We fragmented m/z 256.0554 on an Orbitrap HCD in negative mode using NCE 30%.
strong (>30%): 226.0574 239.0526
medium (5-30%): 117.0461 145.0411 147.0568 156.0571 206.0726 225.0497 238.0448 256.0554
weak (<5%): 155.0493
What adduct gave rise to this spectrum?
[M-H]-
Monoisotopic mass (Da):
257.0623
Ion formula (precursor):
C13H10N3OS-
Fragmentation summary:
239.0526 C13H9N3S-, 238.0448 C13H8N3S-, 117.0461 C7H5N2-
Give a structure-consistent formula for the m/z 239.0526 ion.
C13H9N3S-
Losses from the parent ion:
H2O (water) to 238.0448
What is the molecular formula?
C13H11N3OS
Compute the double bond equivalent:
10
Anyone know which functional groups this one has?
benzene ring, thiophene, imidazole
Structure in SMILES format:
ON=C(Cc1nc2ccccc2[nH]1)c1cccs1
